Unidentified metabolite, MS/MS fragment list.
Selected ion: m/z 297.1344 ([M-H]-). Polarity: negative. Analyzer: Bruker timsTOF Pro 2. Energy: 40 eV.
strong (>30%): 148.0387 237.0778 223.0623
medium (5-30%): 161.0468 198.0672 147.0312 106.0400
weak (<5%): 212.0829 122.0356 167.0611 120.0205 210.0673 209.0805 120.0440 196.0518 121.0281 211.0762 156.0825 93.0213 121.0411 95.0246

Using [M-H]-, the arithmetic 297.1344 + 1.0073 gives 298.1417 Da for M.
Taking C16H18N4O2 from the 29 candidates at 10 ppm (-4.4 ppm error, RDBE 10).
Fragment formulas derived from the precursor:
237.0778 C13H9N4O-, loss of C3H8O
223.0623 C12H7N4O-, loss of C4H10O
161.0468 C7H5N4O-, loss of C9H12O
147.0312 C6H3N4O-, loss of C10H14O
106.0400 C5H4N3-, loss of C11H13NO2
For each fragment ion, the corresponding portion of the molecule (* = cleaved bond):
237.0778 *C(Nc1ncnc2onc(C)c12)c1ccccc1
223.0623 *c1noc2ncnc(NC(*)c3ccccc3)c12
161.0468 *C(*)Nc1ncnc2onc(C)c12
147.0312 *Nc1ncnc2onc(C)c12
Conclusion: 4-({3-methyl-[1,2]oxazolo[5,4-d]pyrimidin-4-yl}amino)-4-phenylbutan-1-ol, C16H18N4O2, Cc1noc2ncnc(NC(CCCO)c3ccccc3)c12.
